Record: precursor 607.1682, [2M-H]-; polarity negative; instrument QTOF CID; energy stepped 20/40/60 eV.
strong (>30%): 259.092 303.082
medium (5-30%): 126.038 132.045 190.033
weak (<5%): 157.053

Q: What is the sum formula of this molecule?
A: C15H16N2O3S
Q: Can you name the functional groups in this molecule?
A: carboxylic acid; amide; benzene ring; thiazole
Q: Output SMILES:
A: CC(C)c1ncc(C(=O)Nc2cccc(CC(=O)O)c2)s1
